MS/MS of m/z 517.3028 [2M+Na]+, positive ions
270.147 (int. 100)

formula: C15H21NO2
instrument: Bruker timsTOF Pro 2
collision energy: stepped 20/40/60 eV
ccs: 239.5
